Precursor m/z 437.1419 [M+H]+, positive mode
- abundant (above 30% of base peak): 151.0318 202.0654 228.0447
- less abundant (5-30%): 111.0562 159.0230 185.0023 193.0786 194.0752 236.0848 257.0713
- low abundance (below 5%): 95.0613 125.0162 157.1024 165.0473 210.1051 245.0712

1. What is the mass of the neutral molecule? 436.1336
2. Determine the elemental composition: C20H25ClN4O3S
3. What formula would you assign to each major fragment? 236.0848 C11H14N3OS+; 193.0786 C12H14Cl+; 111.0562 C5H7N2O+
4. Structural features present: sulfonamide, urea, benzene ring, pyridine, pyrrolidine, aryl chloride
5. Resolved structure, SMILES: CN(C)S(=O)(=O)c1ccc(NC(=O)N2CCC(c3cccc(Cl)c3)C2(C)C)nc1
6. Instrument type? Bruker timsTOF Pro 2
7. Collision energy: 40 eV
8. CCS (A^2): 213.7
